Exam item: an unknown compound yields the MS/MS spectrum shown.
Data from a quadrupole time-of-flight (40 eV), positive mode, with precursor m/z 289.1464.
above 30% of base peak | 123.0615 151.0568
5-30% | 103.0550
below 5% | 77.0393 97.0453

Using [M+H]+, the arithmetic 289.1464 - 1.0073 gives 288.1391 Da for M.
Mass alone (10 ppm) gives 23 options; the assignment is C15H17FN4O, error +1.7 ppm, RDBE 9.
Interpretation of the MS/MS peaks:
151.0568 C9H8FO+, loss of C6H10N4
123.0615 C8H8F+, loss of C7H10N4O
Name: 3-[1-(4-fluoro-3,5-dimethylbenzoyl)pyrrolidin-3-yl]-4H-1,2,4-triazole; Formula: C15H17FN4O; SMILES: Cc1cc(C(=O)N2CCC(c3nnc[nH]3)C2)cc(C)c1F
